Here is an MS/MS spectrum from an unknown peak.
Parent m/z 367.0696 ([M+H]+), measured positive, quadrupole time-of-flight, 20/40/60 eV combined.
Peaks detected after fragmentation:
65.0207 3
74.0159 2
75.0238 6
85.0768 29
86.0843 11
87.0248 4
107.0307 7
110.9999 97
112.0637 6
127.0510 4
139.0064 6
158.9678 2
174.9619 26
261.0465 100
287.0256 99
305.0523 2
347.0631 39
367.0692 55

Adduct [M+H]+ -> M = 367.0696 - 1.0073 = 366.0623 Da
166 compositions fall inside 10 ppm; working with C14H17ClF2N2O3S (+1.8 ppm; RDBE 6).
Explained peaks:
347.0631 C14H17ClFN2O3S+, loss of hydrogen fluoride (FH)
287.0256 C11H12ClN2O3S+, loss of C3H6F2
174.9619 C6H4ClO2S+, loss of C8H14F2N2O
112.0637 C5H8N2O+, loss of C9H10ClF2O2S
107.0307 C4H5F2O+, loss of C10H13ClN2O2S
87.0248 C4H4FO+, loss of C10H14ClFN2O2S
86.0843 C4H10N2+, loss of C10H8ClF2O3S
85.0768 C4H9N2+, loss of C10H9ClF2O3S
75.0238 C3H4FO+, loss of C11H14ClFN2O2S
For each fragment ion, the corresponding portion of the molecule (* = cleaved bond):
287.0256 *C(=O)N1CCN(S(=O)(=O)c2cccc(Cl)c2)CC1
174.9619 *S(=O)(=O)c1cccc(Cl)c1
112.0637 *C(=O)N1CCN(*)CC1
107.0307 *C(=O)CC(C)(F)F
Note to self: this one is O=C(CC(C)(F)F)N1CCN(S(=O)(=O)c2cccc(Cl)c2)CC1, C14H17ClF2N2O3S.
